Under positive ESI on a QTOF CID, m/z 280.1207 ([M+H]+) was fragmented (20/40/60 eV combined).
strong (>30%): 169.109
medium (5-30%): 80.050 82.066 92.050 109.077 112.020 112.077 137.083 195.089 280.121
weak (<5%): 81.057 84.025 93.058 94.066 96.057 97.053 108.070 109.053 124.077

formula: C12H14FN5O2
fragments: 195.089 C8H11N4O2+; 112.077 C6H10NO+; 112.020 C5H3FNO+; 84.025 C4H3FN+; 82.066 C5H8N+
smiles: COC1CN(C(=O)c2cc(F)c[nH]2)CC1c1c[nH]nn1
